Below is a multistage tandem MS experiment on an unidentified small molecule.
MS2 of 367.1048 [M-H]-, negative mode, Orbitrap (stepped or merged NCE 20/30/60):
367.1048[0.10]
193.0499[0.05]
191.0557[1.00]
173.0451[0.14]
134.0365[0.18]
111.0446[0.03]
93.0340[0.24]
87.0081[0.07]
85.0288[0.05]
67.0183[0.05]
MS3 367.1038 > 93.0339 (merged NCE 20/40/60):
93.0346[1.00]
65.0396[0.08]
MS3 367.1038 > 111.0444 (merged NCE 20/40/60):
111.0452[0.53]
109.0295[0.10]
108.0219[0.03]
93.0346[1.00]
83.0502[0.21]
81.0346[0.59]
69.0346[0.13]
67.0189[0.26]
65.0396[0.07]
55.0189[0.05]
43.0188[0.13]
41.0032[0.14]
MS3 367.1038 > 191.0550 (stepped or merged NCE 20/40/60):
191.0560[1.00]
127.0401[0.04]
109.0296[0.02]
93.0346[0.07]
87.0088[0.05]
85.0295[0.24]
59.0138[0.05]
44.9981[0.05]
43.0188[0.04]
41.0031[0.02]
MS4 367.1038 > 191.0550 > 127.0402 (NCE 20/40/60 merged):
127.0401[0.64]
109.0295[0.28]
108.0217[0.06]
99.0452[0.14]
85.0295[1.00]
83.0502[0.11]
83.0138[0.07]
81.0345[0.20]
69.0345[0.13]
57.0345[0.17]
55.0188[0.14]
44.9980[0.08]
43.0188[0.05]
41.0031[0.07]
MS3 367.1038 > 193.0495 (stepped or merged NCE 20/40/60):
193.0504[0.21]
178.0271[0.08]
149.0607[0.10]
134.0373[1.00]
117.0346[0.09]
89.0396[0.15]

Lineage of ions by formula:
C17H19O9- -(C11H14O8)-> C6H5O-
C17H19O9- -(C11H12O7)-> C6H7O2-
C17H19O9- -(C10H8O3)-> C7H11O6- -(CH4O3)-> C6H7O3-
C17H19O9- -(C7H10O5)-> C10H9O4-
- Which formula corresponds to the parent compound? C17H20O9
- Classification: Organic oxygen compounds > Organooxygen compounds > Alcohols and polyols
- SMILES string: C1(O)C(O)CC(O)(C(=O)O)CC1OC(=O)C=Cc1ccc(O)c(OC)c1
- What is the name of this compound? 3-Feruloylquinic acid
- Which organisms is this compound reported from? Coffea canephora, Artemisia annua, Prunus cerasus, Prunus avium, among others
